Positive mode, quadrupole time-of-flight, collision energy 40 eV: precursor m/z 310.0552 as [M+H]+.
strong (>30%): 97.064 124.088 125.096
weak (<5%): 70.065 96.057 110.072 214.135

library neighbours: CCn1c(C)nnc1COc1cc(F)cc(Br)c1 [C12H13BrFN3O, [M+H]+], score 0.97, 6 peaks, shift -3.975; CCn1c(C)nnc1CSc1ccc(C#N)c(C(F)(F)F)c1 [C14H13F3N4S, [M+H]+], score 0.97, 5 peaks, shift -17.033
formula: C13H16BrN3O
rdbe: 7
smiles: CCn1c(C)nnc1COc1ccc(Br)cc1C
name: 3-[(4-bromo-2-methylphenoxy)methyl]-4-ethyl-5-methyl-4H-1,2,4-triazole
